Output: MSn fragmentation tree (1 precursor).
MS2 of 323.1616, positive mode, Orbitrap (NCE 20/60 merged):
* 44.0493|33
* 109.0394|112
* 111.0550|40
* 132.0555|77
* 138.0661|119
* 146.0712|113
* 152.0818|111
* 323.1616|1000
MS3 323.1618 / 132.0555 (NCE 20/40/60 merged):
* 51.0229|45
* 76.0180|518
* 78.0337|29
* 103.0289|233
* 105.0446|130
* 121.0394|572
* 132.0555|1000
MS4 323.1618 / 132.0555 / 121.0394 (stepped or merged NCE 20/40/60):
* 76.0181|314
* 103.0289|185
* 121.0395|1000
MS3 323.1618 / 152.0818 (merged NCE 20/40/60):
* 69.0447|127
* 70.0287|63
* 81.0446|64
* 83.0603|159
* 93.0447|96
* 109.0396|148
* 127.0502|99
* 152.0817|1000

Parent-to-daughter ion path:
C17H19N6O+, minus C10H13N3O gives C7H6N3+
C17H19N6O+, minus C10H9N3 gives C7H10N3O+
1. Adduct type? [M+H]+
2. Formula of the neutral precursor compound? C17H18N6O
3. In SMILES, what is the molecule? COc1ccnc(N2CC3CN(c4ccc(C#N)cn4)CC3C2)n1
4. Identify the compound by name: 6-[5-(4-methoxypyrimidin-2-yl)-octahydropyrrolo[3,4-c]pyrrol-2-yl]pyridine-3-carbonitrile
